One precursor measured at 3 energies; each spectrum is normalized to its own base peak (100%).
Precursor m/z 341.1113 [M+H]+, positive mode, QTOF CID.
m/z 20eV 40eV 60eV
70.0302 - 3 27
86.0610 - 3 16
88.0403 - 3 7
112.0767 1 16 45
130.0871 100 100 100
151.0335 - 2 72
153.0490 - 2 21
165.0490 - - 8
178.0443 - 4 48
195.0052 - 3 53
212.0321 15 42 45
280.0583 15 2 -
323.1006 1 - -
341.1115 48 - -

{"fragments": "280.0583 C12H14N3OS2+; 212.0321 C8H10N3S2+; 195.0052 C8H7N2S2+; 178.0443 C8H8N3S+; 130.0871 C6H12NO2+; 112.0767 C6H10NO+; 86.0610 C4H8NO+; 70.0302 C3H4NO+", "formula": "C14H20N4O2S2", "smiles": "Cc1sc2nc(SCCCC(=O)NCCO)nc(N)c2c1C"}
